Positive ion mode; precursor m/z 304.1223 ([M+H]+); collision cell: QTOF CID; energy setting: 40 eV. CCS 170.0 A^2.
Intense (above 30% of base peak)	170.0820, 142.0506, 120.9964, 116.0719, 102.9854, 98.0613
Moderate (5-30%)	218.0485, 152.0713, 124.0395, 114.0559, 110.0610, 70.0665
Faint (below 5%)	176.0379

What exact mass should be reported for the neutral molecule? 303.1140. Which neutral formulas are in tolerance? C12H19FN3O3P (+0.7 ppm), C13H21NO5S (+3.2 ppm), C11H18FN5O2S (-5.0 ppm); 34 CHNOPSFCl formulas within 10 ppm. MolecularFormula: C13H21NO5S. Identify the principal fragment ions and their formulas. 170.0820 C8H12NO3+, 116.0719 C5H10NO2+, 98.0613 C5H8NO+. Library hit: 1-[3-(cyclopentanesulfonyl)propanoyl]pyrrolidine-3-carboxylic acid. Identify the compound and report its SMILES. C1CN(C(=O)CCS(=O)(=O)C2CCCC2)CC1C(=O)O.
